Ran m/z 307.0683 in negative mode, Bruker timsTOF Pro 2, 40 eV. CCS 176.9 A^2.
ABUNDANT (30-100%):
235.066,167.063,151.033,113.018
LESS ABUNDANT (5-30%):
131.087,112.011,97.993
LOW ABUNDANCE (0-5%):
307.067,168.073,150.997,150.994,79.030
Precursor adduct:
[M-H]-
Which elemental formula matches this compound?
C15H17ClN2OS
Suggested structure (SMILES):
Clc1ccc(C(C(=O)Nc2nc(C)cs2)C(C)C)cc1
Structure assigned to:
2-(4-chlorophenyl)-3-methyl-N-(4-methyl-1,3-thiazol-2-yl)butanamide
